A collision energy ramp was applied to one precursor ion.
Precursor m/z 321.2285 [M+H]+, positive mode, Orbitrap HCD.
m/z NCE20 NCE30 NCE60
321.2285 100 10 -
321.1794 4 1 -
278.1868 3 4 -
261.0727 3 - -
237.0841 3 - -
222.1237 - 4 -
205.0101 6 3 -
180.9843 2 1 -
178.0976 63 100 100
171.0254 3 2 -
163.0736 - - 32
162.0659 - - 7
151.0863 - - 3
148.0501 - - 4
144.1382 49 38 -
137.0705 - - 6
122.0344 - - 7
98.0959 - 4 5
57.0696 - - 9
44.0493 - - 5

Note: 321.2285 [C17H29N4O2+] is the top peak at low CE, replaced by 178.0976 [C9H12N3O+] once the energy is high.
Q: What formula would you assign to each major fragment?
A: 178.0976 C9H12N3O+; 163.0736 C8H9N3O+; 144.1382 C8H18NO+
Q: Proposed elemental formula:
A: C17H28N4O2
Q: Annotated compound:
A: N-(2-tert-butylpyrimidin-5-yl)-3-(ethoxymethyl)piperidine-1-carboxamide
Q: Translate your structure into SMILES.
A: CCOCC1CCCN(C(=O)Nc2cnc(C(C)(C)C)nc2)C1
